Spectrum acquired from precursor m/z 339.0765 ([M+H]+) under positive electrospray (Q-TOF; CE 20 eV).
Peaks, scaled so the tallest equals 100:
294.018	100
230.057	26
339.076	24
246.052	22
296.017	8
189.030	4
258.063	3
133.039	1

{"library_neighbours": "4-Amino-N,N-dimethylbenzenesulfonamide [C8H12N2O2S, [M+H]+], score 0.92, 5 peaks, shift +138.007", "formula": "C13H14N4O5S", "fragments": "294.018 C11H8N3O5S+; 230.057 C11H8N3O3+", "smiles": "Cc1noc(Cn2c(=O)oc3cc(S(=O)(=O)N(C)C)ccc32)n1"}
